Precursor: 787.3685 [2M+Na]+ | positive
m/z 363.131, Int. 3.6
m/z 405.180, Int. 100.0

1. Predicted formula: C22H26N2O4
2. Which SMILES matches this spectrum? c1(OC(C)C)ccc(CNC(=O)C2Cc3ccccc3N2C(C)=O)cc1OC
3. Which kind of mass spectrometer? Bruker timsTOF Pro 2
4. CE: 60 eV
5. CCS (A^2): 275.0
